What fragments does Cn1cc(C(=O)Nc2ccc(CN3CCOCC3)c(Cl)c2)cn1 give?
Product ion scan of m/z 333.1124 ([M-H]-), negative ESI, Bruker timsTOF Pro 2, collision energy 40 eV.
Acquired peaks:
dominant (above 30% of base peak) | 81.046 138.012 225.080 247.052
intermediate (5-30%) | 212.084 333.116
minor (below 5%) | 65.014 65.016 127.043 226.088
